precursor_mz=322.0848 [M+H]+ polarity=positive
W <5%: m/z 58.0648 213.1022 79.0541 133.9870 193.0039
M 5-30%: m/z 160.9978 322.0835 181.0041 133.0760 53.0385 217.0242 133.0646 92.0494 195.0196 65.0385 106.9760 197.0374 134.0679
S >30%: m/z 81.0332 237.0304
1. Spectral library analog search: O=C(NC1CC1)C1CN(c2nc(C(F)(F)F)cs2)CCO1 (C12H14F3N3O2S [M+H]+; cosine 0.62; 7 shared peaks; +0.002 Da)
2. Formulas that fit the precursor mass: C9H16ClN7O2S (+0.2 ppm), C17H12ClN5 (-1.9 ppm), C14H15N3O4S (-2.5 ppm), C18H7N7 (+3.8 ppm); 36 CHNOPSFCl formulas within 5 ppm
3. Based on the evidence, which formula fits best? C14H15N3O4S
4. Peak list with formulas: 213.1022 C13H13N2O+; 197.0374 C8H9N2O2S+; 133.0760 C8H9N2+; 92.0494 C6H6N+; 81.0332 C5H5O+; 79.0541 C6H7+; 65.0385 C5H5+; 53.0385 C4H5+
5. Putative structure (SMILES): CN1c2ccccc2N(CC(=O)NCc2ccco2)S1(=O)=O
6. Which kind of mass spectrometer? Orbitrap ID-X, MSn scans merged into one pseudo-MS2
7. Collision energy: merged NCE 20/30/40/60
